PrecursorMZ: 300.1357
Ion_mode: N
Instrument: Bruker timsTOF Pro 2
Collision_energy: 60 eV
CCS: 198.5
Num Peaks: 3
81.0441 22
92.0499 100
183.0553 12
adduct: [M-H]-
formula: C16H19N3O3
fragments: 183.0553 C11H7N2O-, 92.0499 C6H6N-, 81.0441 C4H5N2-
smiles: Cc1c(C(=O)Nc2cccc(C(=O)O)c2)cnn1CC(C)C
